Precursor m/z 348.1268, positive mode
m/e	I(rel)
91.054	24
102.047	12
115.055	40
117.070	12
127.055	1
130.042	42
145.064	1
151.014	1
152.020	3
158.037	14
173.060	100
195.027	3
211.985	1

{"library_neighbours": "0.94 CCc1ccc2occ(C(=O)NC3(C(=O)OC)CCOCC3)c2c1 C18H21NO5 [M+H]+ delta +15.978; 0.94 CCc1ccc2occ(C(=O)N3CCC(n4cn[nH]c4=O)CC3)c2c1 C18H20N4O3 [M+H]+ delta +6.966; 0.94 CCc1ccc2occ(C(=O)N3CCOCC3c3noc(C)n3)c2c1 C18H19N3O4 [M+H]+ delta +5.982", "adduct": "[M+H]+", "formula": "C18H21NO4S", "groups": "amide, sulfone, benzene ring, furan", "smiles": "C1CC1C1CS(=O)(=O)CCN1C(=O)c1coc2ccc(CC)cc12", "instrument": "Bruker timsTOF Pro 2", "collision_energy": "60 eV", "ccs": "180.9"}
